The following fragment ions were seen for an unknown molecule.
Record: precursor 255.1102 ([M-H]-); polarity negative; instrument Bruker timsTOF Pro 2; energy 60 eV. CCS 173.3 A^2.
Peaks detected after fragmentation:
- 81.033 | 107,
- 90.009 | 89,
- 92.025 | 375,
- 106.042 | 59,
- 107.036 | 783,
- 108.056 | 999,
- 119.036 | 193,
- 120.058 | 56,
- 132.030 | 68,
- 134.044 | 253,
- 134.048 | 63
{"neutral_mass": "256.1185", "precursor_ion": "C11H11N8-", "fragments": "134.048 C5H4N5-; 132.030 C5H2N5-; 119.036 C5H3N4-; 108.056 C5H6N3-; 107.036 C4H3N4-; 92.025 C4H2N3-; 90.009 C4N3-; 81.033 C3H3N3-", "formula": "C11H12N8", "rdbe": "10", "groups": "aniline nitrogen; pyrrolidine; pyrazole; pyrimidine", "smiles": "c1n[nH]c(C2CCCN2c2ncnc3[nH]ncc23)n1", "name": "5-[(2S)-1-{1H-pyrazolo[3,4-d]pyrimidin-4-yl}pyrrolidin-2-yl]-1H-1,2,4-triazole"}
